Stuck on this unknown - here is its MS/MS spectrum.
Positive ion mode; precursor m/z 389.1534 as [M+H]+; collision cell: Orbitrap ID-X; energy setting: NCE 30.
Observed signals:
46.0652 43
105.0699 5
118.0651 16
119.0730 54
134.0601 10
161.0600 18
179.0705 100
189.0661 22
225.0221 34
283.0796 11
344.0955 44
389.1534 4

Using [M+H]+, the arithmetic 389.1534 - 1.0073 gives 388.1461 Da for M.
Of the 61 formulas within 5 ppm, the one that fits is C20H24N2O4S (+1.1 ppm, RDBE 10).
Which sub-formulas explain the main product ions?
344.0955 C18H18NO4S+, loss of dimethylamine or ethylamine (C2H7N)
283.0796 C17H15O2S+, loss of C3H10N2O2
225.0221 C10H9O4S+, loss of C10H16N2
161.0600 C10H9O2+, loss of C10H16N2O2S
119.0730 C8H9N+, loss of C12H16NO4S
118.0651 C8H8N+, loss of C12H17NO4S
46.0652 C2H8N+, loss of C18H17NO4S
Solution: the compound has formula C20H24N2O4S and SMILES CN(C)C(CNS(=O)(=O)c1cc(C(=O)O)cc2c1CCC2)c1ccccc1.
